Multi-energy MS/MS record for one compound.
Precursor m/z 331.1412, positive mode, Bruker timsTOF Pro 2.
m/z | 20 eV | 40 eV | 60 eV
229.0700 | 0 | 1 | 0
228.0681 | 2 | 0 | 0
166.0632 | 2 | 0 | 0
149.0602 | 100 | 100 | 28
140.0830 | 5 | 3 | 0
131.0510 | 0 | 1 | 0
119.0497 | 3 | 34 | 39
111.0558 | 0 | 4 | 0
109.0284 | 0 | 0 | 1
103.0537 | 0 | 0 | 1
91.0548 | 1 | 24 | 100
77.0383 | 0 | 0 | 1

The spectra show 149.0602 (C9H9O2+) as the strongest signal at low energy, with 91.0548 (C7H7+) taking its place at high energy.
Ionized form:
[M+H]+
Label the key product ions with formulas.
149.0602 C9H9O2+; 119.0497 C8H7O+; 91.0548 C7H7+
Chemical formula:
C16H18N4O4
Structure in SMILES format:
CC(NC(=O)NCc1nc(C2CC2)no1)c1ccc2c(c1)OCO2
